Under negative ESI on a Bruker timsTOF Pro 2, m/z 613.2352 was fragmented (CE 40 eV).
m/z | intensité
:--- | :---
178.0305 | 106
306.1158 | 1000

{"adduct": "[2M-H]-", "formula": "C16H18FNO4", "smiles": "CCC(CC)(CNC(=O)c1cc2cccc(F)c2o1)C(=O)O"}
